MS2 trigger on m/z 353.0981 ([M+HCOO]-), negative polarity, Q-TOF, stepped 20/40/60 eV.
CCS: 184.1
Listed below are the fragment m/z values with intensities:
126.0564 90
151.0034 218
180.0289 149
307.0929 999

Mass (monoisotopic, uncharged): 308.0995. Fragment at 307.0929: C15H16FN2O2S-. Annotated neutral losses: CH2O2 (formic acid from the adduct) to 307.0929. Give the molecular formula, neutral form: C15H17FN2O2S. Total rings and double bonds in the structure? 8. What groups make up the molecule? alcohol; urea; benzene ring; thiophene; aryl fluoride. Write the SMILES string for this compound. O=C(NCc1cc2cc(F)ccc2s1)NCC1(CO)CC1. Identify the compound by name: 1-[(5-fluoro-1-benzothiophen-2-yl)methyl]-3-{[1-(hydroxymethyl)cyclopropyl]methyl}urea.
